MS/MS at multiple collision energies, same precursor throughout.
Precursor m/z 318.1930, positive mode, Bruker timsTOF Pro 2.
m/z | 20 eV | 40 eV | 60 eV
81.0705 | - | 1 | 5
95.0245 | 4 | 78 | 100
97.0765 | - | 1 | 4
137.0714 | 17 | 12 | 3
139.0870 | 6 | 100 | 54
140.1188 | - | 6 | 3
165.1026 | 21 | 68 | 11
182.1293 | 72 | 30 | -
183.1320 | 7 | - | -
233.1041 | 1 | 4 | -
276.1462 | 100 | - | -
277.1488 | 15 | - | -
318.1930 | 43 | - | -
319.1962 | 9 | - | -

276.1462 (C13H18N5O2+) dominates at low energy and 95.0245 (C4H3N2O+) at high energy.
{"adduct": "[M+H]+", "fragments": "276.1462 C13H18N5O2+, 182.1293 C9H16N3O+, 165.1026 C9H13N2O+, 139.0870 C7H11N2O+, 137.0714 C7H9N2O+, 95.0245 C4H3N2O+", "formula": "C16H23N5O2", "smiles": "Cc1nnc(C2CCCN(C(=O)c3ccnn3C(C)C)C2C)o1"}
